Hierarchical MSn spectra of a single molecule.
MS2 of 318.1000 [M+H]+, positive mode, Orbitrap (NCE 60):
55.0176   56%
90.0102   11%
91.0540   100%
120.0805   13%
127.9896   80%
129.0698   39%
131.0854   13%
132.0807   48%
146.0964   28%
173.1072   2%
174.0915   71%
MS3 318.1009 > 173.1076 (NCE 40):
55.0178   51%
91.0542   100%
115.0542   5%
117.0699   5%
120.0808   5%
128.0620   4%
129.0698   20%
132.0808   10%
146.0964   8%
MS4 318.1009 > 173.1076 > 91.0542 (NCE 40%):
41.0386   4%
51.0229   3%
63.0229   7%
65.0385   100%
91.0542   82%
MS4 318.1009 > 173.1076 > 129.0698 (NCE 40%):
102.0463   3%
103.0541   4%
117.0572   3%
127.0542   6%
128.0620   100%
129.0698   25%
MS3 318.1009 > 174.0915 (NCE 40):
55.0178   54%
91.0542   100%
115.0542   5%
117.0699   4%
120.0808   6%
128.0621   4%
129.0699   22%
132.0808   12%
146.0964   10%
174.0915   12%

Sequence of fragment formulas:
C16H17ClN3O2+ -(C5H4ClNO2)-> C11H13N2+ -(C4H6N2)-> C7H7+
C16H17ClN3O2+ -(C5H4ClNO2)-> C11H13N2+ -(CH4N2)-> C10H9+
C16H17ClN3O2+ -(C5H5ClN2O)-> C11H12NO+
formula	C16H16ClN3O2
smiles	O=C1CCC(NC(=O)c2cc(Cl)c[nH]2)C(c2ccccc2)N1
